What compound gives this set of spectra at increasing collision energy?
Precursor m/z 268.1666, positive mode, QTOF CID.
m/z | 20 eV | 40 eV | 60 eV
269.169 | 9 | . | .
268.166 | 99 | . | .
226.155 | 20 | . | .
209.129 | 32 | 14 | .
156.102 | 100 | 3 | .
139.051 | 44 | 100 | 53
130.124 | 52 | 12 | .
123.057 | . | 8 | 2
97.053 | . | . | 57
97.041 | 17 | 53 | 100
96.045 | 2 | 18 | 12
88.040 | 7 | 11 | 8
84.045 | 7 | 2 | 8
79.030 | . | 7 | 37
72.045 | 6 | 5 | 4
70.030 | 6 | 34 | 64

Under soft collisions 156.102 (C8H14NO2+) leads; under hard collisions 97.041 (C4H5N2O+) leads.
{"adduct": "[M+H]+", "formula": "C13H21N3O3", "smiles": "CCCC1CN(C(=O)NCc2cnc(C)o2)CCO1"}
